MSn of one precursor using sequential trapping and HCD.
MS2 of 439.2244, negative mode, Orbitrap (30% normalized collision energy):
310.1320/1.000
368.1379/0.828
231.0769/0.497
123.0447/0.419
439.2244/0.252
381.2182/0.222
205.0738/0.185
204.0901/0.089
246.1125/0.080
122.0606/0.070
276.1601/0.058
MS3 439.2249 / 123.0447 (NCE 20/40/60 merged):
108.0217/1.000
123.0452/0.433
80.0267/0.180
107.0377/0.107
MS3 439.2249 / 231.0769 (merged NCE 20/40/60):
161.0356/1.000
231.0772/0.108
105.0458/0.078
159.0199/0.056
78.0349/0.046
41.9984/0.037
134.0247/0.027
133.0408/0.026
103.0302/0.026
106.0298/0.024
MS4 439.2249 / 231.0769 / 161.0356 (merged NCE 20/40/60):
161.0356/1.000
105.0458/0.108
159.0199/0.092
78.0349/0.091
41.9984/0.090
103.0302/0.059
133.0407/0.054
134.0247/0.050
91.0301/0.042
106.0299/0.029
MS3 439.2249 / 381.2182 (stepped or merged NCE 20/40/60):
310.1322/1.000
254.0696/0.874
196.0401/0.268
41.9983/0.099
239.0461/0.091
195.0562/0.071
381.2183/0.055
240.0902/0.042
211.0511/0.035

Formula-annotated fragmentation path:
C25H31N2O5-, minus C18H24N2O3 gives C7H7O2-
C25H31N2O5-, minus C13H20O2 gives C12H11N2O3-
C25H31N2O5-, minus C2H2O2 gives C23H29N2O3-
1. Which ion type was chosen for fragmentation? [M-H]-
2. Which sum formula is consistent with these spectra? C25H32N2O5
3. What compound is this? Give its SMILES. O(CC(=O)Nc1ccc2c(c1)N(CCC(C)C)C(=O)C(C)(C)CO2)c1cccc(OC)c1
